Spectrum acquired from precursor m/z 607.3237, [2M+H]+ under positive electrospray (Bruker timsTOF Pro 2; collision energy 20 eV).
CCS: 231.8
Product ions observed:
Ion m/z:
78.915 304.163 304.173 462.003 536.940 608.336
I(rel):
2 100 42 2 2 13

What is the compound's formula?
C16H21N3O3
